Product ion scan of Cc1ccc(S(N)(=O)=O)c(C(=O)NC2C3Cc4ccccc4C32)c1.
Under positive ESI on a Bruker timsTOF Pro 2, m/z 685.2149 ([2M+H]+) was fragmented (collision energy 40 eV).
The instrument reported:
strong (>30%): 129.0706 [C10H9+] 198.0226 [C8H8NO3S+]
medium (5-30%): 134.0606 [C8H8NO+]
Collision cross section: 291.0
